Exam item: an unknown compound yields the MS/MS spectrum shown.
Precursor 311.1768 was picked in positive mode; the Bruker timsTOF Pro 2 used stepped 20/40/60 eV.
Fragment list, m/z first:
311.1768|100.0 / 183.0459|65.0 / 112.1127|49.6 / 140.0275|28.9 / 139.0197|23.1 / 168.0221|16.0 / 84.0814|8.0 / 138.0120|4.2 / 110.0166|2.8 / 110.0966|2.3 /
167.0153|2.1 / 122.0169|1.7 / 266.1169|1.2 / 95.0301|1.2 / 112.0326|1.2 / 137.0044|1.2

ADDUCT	[M+H]+
NEUTRAL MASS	310.1693
PRECURSOR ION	C16H24FN2O3+
FRAGMENTS	183.0459 C9H8FO3+, 140.0275 C7H5FO2+, 112.1127 C7H14N+
DIAGNOSTIC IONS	84.0814 = tetrahydropyridinium (piperidine type)
FORMULA	C16H23FN2O3
RDBE	6
GROUPS	amide; methoxy; tertiary amine; benzene ring; piperidine; aryl fluoride
SMILES	CCN1CCC(NC(=O)c2c(F)ccc(OC)c2OC)CC1
NAME	N-(1-ethylpiperidin-4-yl)-6-fluoro-2,3-dimethoxybenzamide
